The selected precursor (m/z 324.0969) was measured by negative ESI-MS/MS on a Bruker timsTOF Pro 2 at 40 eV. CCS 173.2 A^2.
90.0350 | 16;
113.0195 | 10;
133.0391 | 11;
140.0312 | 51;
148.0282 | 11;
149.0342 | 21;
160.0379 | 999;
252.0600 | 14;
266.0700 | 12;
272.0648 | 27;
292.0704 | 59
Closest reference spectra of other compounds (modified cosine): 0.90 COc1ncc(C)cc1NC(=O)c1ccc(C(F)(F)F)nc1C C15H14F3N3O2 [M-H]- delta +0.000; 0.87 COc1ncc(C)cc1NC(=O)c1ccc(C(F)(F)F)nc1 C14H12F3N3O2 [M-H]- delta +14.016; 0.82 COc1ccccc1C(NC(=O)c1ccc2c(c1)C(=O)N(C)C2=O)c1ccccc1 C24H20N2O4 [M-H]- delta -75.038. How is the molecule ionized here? [M-H]-. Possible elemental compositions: C15H14F3N3O2 (+1.1 ppm), C10H17F6N3S (-1.7 ppm), C9H20Cl2F3N5 (-1.9 ppm), C11H21FN3O3PS (+5.1 ppm), C15H20ClN3OS (+8.0 ppm); 60 CHNOPSFCl formulas within 10 ppm. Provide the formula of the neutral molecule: C15H14F3N3O2. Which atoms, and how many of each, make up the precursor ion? C15H13F3N3O2-. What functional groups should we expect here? amide, methoxy, pyridine, trifluoromethyl. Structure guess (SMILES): c1c(C(F)(F)F)cnc(C)c1C(=O)Nc1cc(C)cnc1OC.
